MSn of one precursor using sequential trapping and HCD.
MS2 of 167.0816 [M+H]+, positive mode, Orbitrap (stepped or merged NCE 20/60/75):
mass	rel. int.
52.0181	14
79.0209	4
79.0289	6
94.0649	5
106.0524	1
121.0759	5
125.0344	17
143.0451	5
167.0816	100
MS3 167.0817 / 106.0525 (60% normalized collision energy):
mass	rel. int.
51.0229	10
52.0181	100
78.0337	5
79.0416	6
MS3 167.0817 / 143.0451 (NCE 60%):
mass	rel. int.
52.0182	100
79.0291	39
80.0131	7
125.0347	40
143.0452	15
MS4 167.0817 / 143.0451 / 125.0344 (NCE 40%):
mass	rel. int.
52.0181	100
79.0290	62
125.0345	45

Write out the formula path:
C8H11N2O2+, minus C2H5O2 gives C6H6N2+
Molecular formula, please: C8H10N2O2. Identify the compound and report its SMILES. O=C(O)c1cn2c(n1)CCCC2.
